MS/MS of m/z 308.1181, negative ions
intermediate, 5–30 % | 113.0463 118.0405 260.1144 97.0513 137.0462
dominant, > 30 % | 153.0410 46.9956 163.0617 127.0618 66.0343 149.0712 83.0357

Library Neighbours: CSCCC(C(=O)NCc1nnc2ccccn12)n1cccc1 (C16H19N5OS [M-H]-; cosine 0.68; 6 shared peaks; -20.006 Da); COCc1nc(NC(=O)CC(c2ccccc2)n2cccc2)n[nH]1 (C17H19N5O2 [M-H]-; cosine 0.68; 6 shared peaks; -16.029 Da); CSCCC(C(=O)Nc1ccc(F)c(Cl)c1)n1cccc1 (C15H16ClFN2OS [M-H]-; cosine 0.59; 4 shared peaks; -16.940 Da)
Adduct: [M-H]-
Candidate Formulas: C8H20ClN9S (+0.9 ppm), C13H19N5O2S (-1.8 ppm), C13H25ClNO3P (-2.2 ppm); 15 CHNOPSFCl formulas within 5 ppm
Formula: C13H19N5O2S
Precursor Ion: C13H18N5O2S-
Smiles: COCc1nc(NC(=O)C(CCSC)n2cccc2)n[nH]1
Instrument: Orbitrap ID-X
Collision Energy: NCE 60
